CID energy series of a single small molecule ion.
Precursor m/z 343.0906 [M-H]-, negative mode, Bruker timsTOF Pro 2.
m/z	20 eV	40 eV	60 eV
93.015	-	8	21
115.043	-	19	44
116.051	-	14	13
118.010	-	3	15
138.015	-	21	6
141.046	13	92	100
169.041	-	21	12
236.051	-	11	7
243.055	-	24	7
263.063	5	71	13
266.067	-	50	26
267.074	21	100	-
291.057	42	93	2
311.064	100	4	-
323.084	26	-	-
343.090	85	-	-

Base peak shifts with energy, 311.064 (C17H9F2N2O2-) first, then 141.046 (C9H5N2-) at the top of the ramp.
FRAGMENTS: 323.084 C18H12FN2O3-; 311.064 C17H9F2N2O2-; 291.057 C17H8FN2O2-; 267.074 C16H9F2N2-; 263.063 C16H8FN2O-; 243.055 C16H7N2O-; 169.041 C10H5N2O-; 141.046 C9H5N2-
FORMULA: C18H14F2N2O3
NAME: methyl 2-(2,4-difluorophenyl)-2-[(1H-indol-4-yl)formamido]acetate
SMILES: COC(=O)C(NC(=O)c1cccc2[nH]ccc12)c1ccc(F)cc1F
